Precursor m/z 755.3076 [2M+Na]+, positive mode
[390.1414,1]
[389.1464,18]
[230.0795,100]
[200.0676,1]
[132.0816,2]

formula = C21H22N2O4
smiles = Cc1cc(C)cc(C(=O)NCC(=O)N2CCc3ccccc3C2C(=O)O)c1
instrument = Bruker timsTOF Pro 2
collision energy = 60 eV
ccs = 258.2
